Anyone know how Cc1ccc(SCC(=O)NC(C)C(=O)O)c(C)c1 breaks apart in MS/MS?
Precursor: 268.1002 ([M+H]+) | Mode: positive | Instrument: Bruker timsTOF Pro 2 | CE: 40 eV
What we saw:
          mz    rel. int.          ion
      90.055          151     C3H8NO2+
     103.054           21        C8H7+
     105.070          500        C8H9+
     107.086          449       C8H11+
     117.070           23
     118.080           21
     136.033           39       C8H8S+
     151.058          999      C9H11S+
     152.055           25
     153.055           37
Collision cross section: 161.5
